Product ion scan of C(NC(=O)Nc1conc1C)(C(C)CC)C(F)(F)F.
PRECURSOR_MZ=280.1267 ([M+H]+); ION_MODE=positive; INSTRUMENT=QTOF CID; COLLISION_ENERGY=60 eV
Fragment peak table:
65.020 / 9 [C2H3F2+]; 72.044 / 38; 77.019 / 66; 77.038 / 100; 79.054 / 83; 82.027 / 20; 82.030 / 11; 91.036 / 18 [C4H5F2+]; 92.057 / 10; 99.060 / 23 [C6H8F+]; 117.049 / 10; 117.057 / 11
Collision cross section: 166.5
